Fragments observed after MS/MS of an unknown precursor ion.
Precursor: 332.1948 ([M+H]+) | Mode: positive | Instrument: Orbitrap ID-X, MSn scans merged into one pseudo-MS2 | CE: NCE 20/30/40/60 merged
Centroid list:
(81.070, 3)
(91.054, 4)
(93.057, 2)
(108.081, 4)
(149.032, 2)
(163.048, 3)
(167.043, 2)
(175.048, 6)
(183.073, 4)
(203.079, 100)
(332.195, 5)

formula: C16H24F3N3O
smiles: CC1(C)CC(NCc2nc(C(F)(F)F)n3c2CCCC3)CCO1
